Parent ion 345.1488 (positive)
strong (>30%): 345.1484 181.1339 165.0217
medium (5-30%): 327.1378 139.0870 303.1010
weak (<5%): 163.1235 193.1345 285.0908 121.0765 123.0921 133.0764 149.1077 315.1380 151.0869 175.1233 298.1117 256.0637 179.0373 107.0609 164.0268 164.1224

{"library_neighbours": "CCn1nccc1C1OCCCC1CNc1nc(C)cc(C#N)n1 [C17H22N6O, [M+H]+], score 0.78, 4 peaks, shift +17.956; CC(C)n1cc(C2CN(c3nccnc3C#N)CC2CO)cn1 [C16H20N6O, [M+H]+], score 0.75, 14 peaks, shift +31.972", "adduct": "[M+H]+", "formula": "C18H21ClN4O", "precursor_ion": "C18H22ClN4O+", "fragments": "327.1378 C18H20ClN4+; 303.1010 C15H16ClN4O+; 181.1339 C10H17N2O+; 165.0217 C8H6ClN2+; 139.0870 C7H11N2O+", "smiles": "CC(C)n1cc(C2CN(c3c(Cl)cccc3C#N)CC2CO)cn1", "instrument": "Bruker timsTOF Pro 2", "collision_energy": "20 eV"}
